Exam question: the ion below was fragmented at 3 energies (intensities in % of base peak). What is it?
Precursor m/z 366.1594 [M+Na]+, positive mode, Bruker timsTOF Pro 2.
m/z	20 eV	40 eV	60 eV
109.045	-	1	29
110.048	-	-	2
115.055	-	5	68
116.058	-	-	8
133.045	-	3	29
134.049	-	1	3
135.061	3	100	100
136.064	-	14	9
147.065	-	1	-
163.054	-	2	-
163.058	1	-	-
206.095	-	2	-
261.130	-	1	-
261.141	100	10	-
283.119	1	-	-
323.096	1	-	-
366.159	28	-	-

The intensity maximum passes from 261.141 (C15H18FN2O+) at low energy to 135.061 (C9H8F+) at high energy.
FORMULA	C19H22FN3O2
SMILES	Cc1cc(CN2CCN(C(=O)C3(c4ccc(F)cc4)CC3)CC2)no1
